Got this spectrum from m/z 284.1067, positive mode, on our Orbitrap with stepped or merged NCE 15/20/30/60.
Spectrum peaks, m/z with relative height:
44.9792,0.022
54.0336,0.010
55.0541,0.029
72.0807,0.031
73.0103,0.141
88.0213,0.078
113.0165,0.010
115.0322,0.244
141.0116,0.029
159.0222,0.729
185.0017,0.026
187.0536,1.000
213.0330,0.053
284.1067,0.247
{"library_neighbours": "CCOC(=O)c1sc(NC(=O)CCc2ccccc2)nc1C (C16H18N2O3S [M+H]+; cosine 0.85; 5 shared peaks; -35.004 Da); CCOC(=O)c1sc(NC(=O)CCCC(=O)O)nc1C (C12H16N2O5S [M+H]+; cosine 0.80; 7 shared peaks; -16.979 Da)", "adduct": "[M+H]+", "formula": "C12H17N3O3S", "fragments": "213.0330 C8H9N2O3S+; 187.0536 C7H11N2O2S+; 159.0222 C5H7N2O2S+; 115.0322 C4H7N2S+; 72.0807 C4H10N+", "smiles": "n1c(NC(=O)NCC2CC2)sc(C(=O)OCC)c1C"}
